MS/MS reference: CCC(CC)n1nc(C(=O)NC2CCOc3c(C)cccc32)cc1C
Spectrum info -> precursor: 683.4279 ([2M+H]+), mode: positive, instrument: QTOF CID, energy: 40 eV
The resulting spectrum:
S [over 30%]: [196.1452 [C10H18N3O+],147.0812 [C10H11O+],179.1189 [C10H15N2O+]]
M [5 to 30%]: [342.2195 [C20H28N3O2+]]
